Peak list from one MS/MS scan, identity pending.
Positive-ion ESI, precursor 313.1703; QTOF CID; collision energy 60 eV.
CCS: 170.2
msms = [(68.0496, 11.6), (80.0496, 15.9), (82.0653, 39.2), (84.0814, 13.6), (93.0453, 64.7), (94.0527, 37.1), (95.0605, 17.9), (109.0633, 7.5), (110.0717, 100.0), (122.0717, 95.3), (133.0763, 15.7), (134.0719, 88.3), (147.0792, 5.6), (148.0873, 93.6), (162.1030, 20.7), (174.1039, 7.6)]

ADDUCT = [M+H]+
FORMULA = C14H24N4O2S
GROUPS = aniline nitrogen, sulfonamide, pyrrolidine, pyrimidine
SMILES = CCCCS(=O)(=O)N1CCC(CNc2nccc(C)n2)C1
